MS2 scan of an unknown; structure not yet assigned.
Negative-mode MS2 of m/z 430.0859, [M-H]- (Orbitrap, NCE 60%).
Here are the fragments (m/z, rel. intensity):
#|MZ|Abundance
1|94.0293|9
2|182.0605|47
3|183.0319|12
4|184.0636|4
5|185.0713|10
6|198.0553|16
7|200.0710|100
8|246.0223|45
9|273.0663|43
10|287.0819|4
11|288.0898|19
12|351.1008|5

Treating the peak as [M-H]- leaves a neutral of 430.0859 + 1.0073 = 431.0932 Da.
Exam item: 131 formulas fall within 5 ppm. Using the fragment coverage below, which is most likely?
C15H21N5O6S2 -0.3 ppm, 100%
C11H17F3N7O6P +0.4 ppm, 100%
C20H15F2N3O6 +0.7 ppm, 100%
C13H15F2N9O4S -0.9 ppm, 100%
C23H17N3O4S -1.9 ppm, 100%
Coverage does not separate C23H17N3O4S from C15H21N5O6S2; the formula is C23H17N3O4S (-1.9 ppm, RDBE 17).
So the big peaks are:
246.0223 C12H8NO3S-, loss of C11H8N2O
185.0713 C11H9N2O-, loss of C12H7NO3S
94.0293 C5H4NO-, loss of C18H12N2O3S
Pretty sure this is CN1C(=O)c2cccc3c(S(=O)(=O)Nc4ccc(Oc5ccncc5)cc4)ccc1c23 - formula checks out as C23H17N3O4S.
